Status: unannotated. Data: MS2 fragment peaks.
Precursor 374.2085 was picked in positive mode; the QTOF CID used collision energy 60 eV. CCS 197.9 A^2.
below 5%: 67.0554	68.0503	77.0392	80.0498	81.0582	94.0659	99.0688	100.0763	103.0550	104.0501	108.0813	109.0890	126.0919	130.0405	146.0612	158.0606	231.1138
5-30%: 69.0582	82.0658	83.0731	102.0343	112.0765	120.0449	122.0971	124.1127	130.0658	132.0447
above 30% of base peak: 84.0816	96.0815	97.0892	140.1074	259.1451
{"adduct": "[M+H]+", "formula": "C20H27N3O4", "smiles": "N#Cc1ccc(OCC(O)CN2CCCCC2C(=O)N2CCOCC2)cc1"}
